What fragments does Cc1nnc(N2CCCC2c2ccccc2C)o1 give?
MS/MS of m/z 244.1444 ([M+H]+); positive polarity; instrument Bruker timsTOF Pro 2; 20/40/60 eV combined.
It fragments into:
strong (>30%): 105.070 [C8H9+] 115.055 [C9H7+] 130.078 [C10H10+] 145.102 [C11H13+] 244.145 [C14H18N3O+]
medium (5-30%): 77.039 [C6H5+] 79.055 [C6H7+] 83.025 [C3H3N2O+] 91.055 [C7H7+] 103.055 [C8H7+] 117.070 [C9H9+] 128.062 [C10H8+] 129.070 [C10H9+] 143.086 [C11H11+] 152.082 [C7H10N3O+]
weak (<5%): 127.055 [C10H7+]
CCS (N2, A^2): 153.8
